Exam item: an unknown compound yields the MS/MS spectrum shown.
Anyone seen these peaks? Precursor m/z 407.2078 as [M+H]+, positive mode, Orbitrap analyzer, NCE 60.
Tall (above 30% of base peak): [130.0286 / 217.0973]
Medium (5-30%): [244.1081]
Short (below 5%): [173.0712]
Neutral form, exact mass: 406.2005
Assign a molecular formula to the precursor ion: C23H27N4O3+
Assign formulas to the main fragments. 244.1081 C13H14N3O2+; 130.0286 C8H4NO+
Determine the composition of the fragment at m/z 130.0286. C8H4NO+
Product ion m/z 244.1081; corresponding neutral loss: C10H13NO
Formula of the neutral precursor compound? C23H26N4O3
Unsaturation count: 13
List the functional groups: amide; aniline nitrogen; benzene ring; morpholine
Structure, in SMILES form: CCc1cccc(C)c1NC(=O)Cn1nc(N2CCOCC2)c2ccccc2c1=O
Compound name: N-(2-ETHYL-6-METHYLPHENYL)-2-[4-(MORPHOLIN-4-YL)-1-OXO-1,2-DIHYDROPHTHALAZIN-2-YL]ACETAMIDE
